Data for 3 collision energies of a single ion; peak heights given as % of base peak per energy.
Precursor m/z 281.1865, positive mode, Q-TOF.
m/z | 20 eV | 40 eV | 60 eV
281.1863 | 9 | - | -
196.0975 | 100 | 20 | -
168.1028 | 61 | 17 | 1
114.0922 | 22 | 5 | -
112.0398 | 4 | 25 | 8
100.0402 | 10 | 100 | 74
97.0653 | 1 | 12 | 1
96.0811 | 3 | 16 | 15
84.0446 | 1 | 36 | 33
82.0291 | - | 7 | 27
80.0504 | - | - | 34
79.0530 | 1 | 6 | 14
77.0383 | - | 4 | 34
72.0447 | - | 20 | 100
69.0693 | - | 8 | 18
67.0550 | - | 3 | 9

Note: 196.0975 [C10H14NO3+] is the top peak at low CE, replaced by 72.0447 [C3H6NO+] once the energy is high.
Q: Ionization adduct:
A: [M+H]+
Q: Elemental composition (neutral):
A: C15H24N2O3
Q: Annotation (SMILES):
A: C(=O)(CCC(=O)NC1CCCC1)N1CC(O)(C2CC2)C1
